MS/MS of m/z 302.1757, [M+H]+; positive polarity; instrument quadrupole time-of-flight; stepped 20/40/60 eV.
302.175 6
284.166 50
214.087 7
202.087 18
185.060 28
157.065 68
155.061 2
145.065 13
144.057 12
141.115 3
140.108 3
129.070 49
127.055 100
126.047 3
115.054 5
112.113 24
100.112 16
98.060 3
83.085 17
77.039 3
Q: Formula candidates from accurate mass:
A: C11H23N7OS (-0.2 ppm), C18H23NO3 (+2.1 ppm), C16H25F2NS (+2.8 ppm), C8H21F2N7O3 (+3.4 ppm), C13H24ClN5O (+4.9 ppm); 17 CHNOPSFCl formulas within 10 ppm
Q: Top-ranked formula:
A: C18H23NO3
Q: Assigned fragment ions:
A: 284.166 C18H22NO2+; 157.065 C11H9O+; 127.055 C10H7+
Q: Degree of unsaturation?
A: 8
Q: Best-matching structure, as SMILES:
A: CC(C)CC(O)CNC(=O)COc1ccc2ccccc2c1
